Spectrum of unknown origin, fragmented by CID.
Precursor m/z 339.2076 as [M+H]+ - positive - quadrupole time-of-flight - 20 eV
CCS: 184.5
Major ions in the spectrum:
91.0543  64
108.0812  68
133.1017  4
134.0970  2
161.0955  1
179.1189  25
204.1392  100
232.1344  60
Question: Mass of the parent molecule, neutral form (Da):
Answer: 338.1994
Question: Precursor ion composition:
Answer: C21H27N2O2+
Question: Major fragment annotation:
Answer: 232.1344 C14H18NO2+, 204.1392 C13H18NO+, 179.1189 C10H15N2O+, 108.0812 C7H10N+, 91.0543 C7H7+
Question: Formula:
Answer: C21H26N2O2
Question: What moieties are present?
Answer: amide, benzene ring
Question: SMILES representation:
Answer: CCc1ccc(CCC(=O)NC(C)C(=O)NCc2ccccc2)cc1
Question: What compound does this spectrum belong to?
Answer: N-benzyl-2-[3-(4-ethylphenyl)propanamido]propanamide
